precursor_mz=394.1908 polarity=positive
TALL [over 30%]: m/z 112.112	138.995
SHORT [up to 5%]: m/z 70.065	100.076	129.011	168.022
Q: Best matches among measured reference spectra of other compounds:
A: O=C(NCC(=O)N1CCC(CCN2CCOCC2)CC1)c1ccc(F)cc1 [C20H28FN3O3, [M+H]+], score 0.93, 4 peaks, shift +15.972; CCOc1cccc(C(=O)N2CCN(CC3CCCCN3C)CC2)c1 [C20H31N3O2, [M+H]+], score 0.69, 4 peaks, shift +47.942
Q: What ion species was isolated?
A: [M+H]+
Q: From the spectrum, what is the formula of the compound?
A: C20H28ClN3O3
Q: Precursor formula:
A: C20H29ClN3O3+
Q: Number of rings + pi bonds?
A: 8
Q: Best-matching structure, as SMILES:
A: O=C(NCC(=O)N1CCC(CCN2CCOCC2)CC1)c1cccc(Cl)c1
Q: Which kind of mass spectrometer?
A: Orbitrap ID-X
Q: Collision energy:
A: NCE 60%
